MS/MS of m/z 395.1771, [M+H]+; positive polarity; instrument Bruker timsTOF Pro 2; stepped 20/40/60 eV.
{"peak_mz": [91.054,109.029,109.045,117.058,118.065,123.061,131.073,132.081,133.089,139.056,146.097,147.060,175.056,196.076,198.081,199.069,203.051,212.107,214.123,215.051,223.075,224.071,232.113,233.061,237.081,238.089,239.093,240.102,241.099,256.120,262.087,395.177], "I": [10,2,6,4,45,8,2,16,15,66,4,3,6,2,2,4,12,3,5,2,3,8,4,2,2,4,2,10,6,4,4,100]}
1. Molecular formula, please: C23H23FN2O3
2. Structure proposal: CC1Cc2ccccc2N1Cc1ccoc1C(=O)NCc1ccc(F)c(CO)c1
